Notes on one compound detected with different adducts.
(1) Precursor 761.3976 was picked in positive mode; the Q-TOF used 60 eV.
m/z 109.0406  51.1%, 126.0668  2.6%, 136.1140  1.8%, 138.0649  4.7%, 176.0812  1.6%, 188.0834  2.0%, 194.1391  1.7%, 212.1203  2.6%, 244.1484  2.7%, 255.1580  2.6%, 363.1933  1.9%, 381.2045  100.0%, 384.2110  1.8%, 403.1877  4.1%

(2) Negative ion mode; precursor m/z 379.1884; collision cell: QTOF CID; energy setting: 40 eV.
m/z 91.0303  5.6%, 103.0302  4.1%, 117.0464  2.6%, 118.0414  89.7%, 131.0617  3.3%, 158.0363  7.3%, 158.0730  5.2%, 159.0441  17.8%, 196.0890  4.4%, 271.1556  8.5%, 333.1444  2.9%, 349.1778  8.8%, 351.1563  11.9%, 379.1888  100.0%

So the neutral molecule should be 380.1952 from 761.3976 as [2M+H]+, 380.1957 from 379.1884 as [M-H]-.
{"formula": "C20H24N6O2", "fragments": "from the [2M+H]+ precursor, 381.2045 C20H25N6O2+, 138.0649 C6H8N3O+, 109.0406 C5H5N2O+", "smiles": "C1CC(C2OCCC2Nc2ccc(C#N)cn2)CCN1C(=O)c1cn(C)cn1"}
